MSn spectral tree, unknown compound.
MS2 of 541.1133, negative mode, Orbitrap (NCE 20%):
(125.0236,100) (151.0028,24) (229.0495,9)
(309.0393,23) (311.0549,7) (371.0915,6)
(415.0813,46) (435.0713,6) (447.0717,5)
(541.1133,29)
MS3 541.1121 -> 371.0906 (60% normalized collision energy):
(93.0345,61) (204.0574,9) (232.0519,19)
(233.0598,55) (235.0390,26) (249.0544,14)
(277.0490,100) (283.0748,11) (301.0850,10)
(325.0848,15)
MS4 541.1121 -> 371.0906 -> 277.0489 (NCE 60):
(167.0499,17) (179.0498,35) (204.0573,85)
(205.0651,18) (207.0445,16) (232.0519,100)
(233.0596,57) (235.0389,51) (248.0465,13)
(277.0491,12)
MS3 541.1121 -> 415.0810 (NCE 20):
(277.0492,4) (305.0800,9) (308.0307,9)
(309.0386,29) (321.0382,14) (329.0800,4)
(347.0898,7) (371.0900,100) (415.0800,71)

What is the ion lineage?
C30H21O10- -(C7H6O5)-> C23H15O5- -(C6H6O)-> C17H9O4-
C30H21O10- -(C6H6O3)-> C24H15O7-
- Which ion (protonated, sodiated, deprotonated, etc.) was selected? [M-H]-
- Formula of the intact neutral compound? C30H22O10
- Write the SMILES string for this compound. O=C1c2c(O)cc(O)cc2OC(c2ccc(O)cc2)C1C1C(=O)c2c(O)cc(O)cc2OC1c1ccc(O)cc1
